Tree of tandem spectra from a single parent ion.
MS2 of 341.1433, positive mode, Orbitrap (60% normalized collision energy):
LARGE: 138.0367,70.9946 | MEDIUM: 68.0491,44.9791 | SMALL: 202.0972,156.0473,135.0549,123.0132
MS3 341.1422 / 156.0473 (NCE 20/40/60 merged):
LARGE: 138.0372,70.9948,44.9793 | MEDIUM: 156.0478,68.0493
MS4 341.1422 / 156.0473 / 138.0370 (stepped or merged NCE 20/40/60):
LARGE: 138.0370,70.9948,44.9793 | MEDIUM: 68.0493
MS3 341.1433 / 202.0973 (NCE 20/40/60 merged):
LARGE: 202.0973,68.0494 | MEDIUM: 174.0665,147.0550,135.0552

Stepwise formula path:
C18H21N4OS+, minus C7H9NS gives C11H12N3O+
{"adduct": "[M+H]+", "formula": "C18H20N4OS", "smiles": "c1ccc2oc(N3CCN(Cc4csc(C5CC5)n4)CC3)nc2c1"}
